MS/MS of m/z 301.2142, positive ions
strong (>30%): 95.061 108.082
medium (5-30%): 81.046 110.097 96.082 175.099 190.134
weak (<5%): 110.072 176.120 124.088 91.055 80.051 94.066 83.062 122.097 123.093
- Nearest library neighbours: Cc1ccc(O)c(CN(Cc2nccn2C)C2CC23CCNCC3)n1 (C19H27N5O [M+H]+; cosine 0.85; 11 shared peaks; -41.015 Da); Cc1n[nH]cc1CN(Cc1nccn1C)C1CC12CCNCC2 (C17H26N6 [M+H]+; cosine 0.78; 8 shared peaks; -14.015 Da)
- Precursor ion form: [M+H]+
- What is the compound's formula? C16H24N6
- Ion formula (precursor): C16H25N6+
- Write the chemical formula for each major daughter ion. 190.134 C11H16N3+; 175.099 C9H11N4+; 110.097 C7H12N+; 110.072 C5H8N3+; 108.082 C7H10N+; 96.082 C6H10N+; 95.061 C5H7N2+; 81.046 C4H5N2+
- In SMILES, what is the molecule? c1cn(C)c(CN(Cc2cc[nH]n2)C2CC23CCNCC3)n1
- Proposed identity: N-[(1-methyl-1H-imidazol-2-yl)methyl]-N-[(1H-pyrazol-3-yl)methyl]-6-azaspiro[2.5]octan-1-amine
- Instrument: Bruker timsTOF Pro 2
- Energy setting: 40 eV
- CCS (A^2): 170.8
